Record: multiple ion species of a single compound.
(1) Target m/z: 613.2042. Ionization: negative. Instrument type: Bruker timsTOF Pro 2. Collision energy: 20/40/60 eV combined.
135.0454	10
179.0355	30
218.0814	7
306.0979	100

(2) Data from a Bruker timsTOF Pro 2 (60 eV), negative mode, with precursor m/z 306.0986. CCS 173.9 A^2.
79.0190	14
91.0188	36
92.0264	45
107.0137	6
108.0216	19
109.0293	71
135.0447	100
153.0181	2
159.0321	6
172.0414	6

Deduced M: 307.1057 from 613.2042 as [2M-H]-; 307.1059 from 306.0986 as [M-H]-.
What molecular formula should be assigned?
C15H17NO6
Write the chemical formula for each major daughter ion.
from the [M-H]- precursor, 135.0447 C8H7O2-, 109.0293 C6H5O2-, 108.0216 C6H4O2-, 92.0264 C6H4O-, 91.0188 C6H3O-
Write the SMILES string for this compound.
O=C(O)CC1CN(C(=O)c2cccc3c2OCCO3)CCO1
